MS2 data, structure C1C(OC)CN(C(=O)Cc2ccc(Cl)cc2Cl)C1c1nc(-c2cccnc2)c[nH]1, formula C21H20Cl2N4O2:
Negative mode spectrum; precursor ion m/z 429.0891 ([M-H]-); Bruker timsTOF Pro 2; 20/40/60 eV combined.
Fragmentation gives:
429.0895; 6 (C21H19Cl2N4O2-)
243.1251; 100 (C13H15N4O-)
211.0993; 18 (C12H11N4-)
209.0832; 10 (C12H9N4-)
184.0873; 7 (C11H10N3-)
169.0519; 9 (C9H5N4-)
144.0569; 2 (C8H6N3-)
Ion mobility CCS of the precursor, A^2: 200.4
